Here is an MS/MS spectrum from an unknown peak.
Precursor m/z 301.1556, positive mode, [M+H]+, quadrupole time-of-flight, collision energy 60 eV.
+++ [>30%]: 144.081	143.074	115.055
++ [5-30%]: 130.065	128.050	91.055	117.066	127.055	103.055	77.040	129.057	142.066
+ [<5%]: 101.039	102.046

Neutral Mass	300.1474
Precursor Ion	C17H21N2O3+
Fragments	144.081 C10H10N+, 143.074 C10H9N+, 115.055 C9H7+
Diagnostic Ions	130.065 = indolylmethyl (quinolinium); 77.040 = phenyl
Formula	C17H20N2O3
Rdbe	9
Groups	carboxylic acid; amide; benzene ring; indole; pyrrolidine
Smiles	Cc1cn(CC(=O)N2CCC(C)(C(=O)O)C2)c2ccccc12
Name	3-methyl-1-[2-(3-methyl-1H-indol-1-yl)acetyl]pyrrolidine-3-carboxylic acid
